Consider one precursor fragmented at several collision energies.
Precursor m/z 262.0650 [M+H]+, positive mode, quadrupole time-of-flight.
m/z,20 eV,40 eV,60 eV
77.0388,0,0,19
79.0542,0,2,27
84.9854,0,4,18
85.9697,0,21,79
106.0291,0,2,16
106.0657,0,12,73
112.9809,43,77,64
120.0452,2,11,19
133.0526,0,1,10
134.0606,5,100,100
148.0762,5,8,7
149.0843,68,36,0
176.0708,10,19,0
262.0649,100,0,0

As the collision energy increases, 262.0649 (C12H12N3O2S+) gives way to 134.0606 (C8H8NO+) as the dominant ion.
Q: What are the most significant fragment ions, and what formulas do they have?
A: 176.0708 C10H10NO2+, 149.0843 C9H11NO+, 134.0606 C8H8NO+, 133.0526 C8H7NO+, 120.0452 C7H6NO+, 112.9809 C3HN2OS+, 106.0657 C7H8N+, 106.0291 C6H4NO+
Q: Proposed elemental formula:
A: C12H11N3O2S
Q: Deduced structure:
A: CC1COc2ccccc2N1C(=O)c1cnsn1
